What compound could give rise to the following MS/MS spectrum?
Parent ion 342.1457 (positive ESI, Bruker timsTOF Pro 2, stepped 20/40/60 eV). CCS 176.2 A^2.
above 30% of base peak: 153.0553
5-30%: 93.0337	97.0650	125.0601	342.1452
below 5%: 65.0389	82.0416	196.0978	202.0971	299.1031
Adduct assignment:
[M+H]+
Exact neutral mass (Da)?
341.1376
Formula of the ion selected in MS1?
C18H20N3O4+
The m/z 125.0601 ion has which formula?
C7H9O2+
What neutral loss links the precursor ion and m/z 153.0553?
C10H11N3O
Which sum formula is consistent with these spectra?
C18H19N3O4
Number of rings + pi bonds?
11
Enter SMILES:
COC(=O)c1oc(CN(C)Cc2nc3ccccc3c(=O)[nH]2)cc1C
Title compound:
methyl 3-methyl-5-({methyl[(4-oxo-3,4-dihydroquinazolin-2-yl)methyl]amino}methyl)furan-2-carboxylate
